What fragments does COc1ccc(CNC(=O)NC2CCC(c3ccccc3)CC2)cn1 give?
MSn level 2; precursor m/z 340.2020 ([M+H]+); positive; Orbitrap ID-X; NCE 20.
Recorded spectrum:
5 to 30%: 110.060 [C6H8NO+] 122.060 [C7H8NO+] 165.066 [C8H9N2O2+]. over 30%: 340.201 [C20H26N3O2+].
